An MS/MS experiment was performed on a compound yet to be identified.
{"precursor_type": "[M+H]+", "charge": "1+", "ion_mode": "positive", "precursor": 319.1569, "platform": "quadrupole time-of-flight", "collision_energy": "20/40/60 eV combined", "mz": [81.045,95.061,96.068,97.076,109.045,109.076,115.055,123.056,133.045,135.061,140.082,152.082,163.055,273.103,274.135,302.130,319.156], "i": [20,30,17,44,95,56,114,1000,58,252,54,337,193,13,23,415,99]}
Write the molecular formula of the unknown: C16H19FN4O2
In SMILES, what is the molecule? c1(F)ccc(CC(CNC(=O)c2cc(C)nn2C)C(N)=O)cc1
